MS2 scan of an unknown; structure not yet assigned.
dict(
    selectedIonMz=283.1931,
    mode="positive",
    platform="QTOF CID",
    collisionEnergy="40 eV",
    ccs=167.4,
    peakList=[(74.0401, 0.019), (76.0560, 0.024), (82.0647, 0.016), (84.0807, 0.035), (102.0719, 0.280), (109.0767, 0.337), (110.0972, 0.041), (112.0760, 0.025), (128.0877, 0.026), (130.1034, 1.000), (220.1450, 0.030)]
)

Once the [M+H]+ adduct is accounted for, M = 283.1931 - 1.0073 = 282.1858 Da.
Formula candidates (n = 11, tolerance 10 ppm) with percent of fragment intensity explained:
C14H23FN4O +0.8 ppm, 96%
C11H24F2N4O2 -3.2 ppm, 72%
C7H20F2N10 +6.3 ppm, 76%
The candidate C14H23FN4O wins on explained fragment intensity; error +0.8 ppm, RDBE 5.
My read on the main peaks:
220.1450 C12H18N3O+, loss of C2H6FN
130.1034 C7H13FN+, loss of C7H11N3O
110.0972 C7H12N+, loss of C7H12FN3O
102.0719 C5H9FN+, loss of C9H15N3O
84.0807 C5H10N+, loss of C9H14FN3O; tetrahydropyridinium (piperidine type)
Likely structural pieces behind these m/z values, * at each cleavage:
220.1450 *CCCC(C*)NC(=O)Cc1c(C)n[nH]c1C
130.1034 *C1CCCN(CCF)C1
110.0972 *CCN1CCCC(*)C1
84.0807 *C1CCCN(*)C1
Structure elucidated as Cc1n[nH]c(C)c1CC(=O)NC1CCCN(CCF)C1; its formula is C14H23FN4O.
